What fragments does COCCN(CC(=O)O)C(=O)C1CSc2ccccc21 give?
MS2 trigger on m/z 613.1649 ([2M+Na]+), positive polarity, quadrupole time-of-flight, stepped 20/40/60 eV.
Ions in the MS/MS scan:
large, over 30%: m/z 318.0777 [C14H17NNaO4S+]
medium, 5 to 30%: m/z 110.0579 [C4H9NNaO+] 203.0140
small, up to 5%: m/z 156.0635 [C5H11NNaO3+]
